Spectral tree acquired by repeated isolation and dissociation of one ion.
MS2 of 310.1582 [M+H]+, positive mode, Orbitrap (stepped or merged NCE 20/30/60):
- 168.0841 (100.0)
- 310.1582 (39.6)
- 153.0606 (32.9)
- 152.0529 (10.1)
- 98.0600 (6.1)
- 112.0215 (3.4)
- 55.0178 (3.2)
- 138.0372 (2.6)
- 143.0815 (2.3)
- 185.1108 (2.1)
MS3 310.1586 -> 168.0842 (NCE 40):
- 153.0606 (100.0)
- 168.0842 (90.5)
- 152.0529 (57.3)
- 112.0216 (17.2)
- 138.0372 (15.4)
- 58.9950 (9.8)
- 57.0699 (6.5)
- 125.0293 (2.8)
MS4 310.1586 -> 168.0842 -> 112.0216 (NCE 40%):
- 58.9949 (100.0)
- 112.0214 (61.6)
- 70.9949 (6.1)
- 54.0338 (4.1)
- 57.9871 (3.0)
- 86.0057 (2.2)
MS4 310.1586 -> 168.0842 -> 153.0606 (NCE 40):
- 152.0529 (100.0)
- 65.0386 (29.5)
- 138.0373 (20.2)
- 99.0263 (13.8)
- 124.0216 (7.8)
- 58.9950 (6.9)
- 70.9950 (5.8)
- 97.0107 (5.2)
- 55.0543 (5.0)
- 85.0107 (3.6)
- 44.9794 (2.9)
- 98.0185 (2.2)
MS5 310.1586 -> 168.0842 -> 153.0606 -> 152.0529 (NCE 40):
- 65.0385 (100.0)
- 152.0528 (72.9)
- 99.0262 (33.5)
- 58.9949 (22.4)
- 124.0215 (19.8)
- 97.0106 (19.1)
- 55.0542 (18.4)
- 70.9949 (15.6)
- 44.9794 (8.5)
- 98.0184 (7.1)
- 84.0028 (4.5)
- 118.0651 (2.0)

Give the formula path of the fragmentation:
C15H24N3O2S+ -(C6H10N2O2)-> C9H14NS+ -(C4H8)-> C5H6NS+
C15H24N3O2S+ -(C6H10N2O2)-> C9H14NS+ -(CH3)-> C8H11NS+ -(H)-> C8H10NS+
{"formula": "C15H23N3O2S", "name": "(2R)-N-[1-(4-tert-butyl-1,3-thiazol-2-yl)ethyl]-6-oxopiperidine-2-carboxamide", "smiles": "c1(C(C)(C)C)csc(C(C)NC(=O)C2CCCC(=O)N2)n1"}
